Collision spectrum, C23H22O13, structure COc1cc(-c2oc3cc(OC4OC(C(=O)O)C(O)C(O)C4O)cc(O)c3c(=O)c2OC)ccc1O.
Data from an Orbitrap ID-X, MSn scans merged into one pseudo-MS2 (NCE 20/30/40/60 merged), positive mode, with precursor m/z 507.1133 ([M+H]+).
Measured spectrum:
153.0183 | 3 "C7H5O4+"; 189.0548 | 2; 217.0499 | 10; 245.0447 | 16 "C13H9O5+"; 273.0397 | 11 "C14H9O6+"; 287.0554 | 4 "C15H11O6+"; 288.0633 | 2 "C15H12O6+"; 300.0267 | 4 "C15H8O7+"; 301.0346 | 10 "C15H9O7+"; 315.0502 | 14 "C16H11O7+"; 316.0580 | 67 "C16H12O7+"; 331.0814 | 100 "C17H15O7+"; 507.1136 | 7 "C23H23O13+"
